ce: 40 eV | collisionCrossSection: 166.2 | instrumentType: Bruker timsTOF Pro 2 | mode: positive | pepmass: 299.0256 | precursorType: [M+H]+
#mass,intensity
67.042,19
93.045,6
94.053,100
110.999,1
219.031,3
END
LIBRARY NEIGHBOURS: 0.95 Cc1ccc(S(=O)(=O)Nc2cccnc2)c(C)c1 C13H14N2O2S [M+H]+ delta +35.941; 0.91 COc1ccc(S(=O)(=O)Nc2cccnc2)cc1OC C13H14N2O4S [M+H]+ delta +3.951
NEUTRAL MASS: 298.0179
FORMULA: C12H11ClN2O3S
GROUPS: methoxy; sulfonamide; benzene ring; pyridine; aryl chloride
SMILES: COc1ccc(Cl)cc1S(=O)(=O)Nc1cccnc1
NAME: 5-chloro-2-methoxy-N-(pyridin-3-yl)benzene-1-sulfonamide
